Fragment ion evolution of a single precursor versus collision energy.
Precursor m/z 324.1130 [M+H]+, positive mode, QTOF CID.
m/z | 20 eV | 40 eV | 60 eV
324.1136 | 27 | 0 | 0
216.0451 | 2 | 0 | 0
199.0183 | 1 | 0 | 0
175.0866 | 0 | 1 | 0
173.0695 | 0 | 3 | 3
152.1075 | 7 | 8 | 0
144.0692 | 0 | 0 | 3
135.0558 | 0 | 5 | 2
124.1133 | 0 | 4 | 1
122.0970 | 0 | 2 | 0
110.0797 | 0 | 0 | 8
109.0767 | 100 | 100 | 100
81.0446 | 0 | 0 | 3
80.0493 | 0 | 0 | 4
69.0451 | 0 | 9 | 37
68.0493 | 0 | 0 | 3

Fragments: 109.0767 C6H9N2+; 69.0451 C3H5N2+
Formula: C13H17N5O3S
Smiles: CNS(=O)(=O)c1ccc(C(=O)NC(C)(C)c2ncc[nH]2)cn1
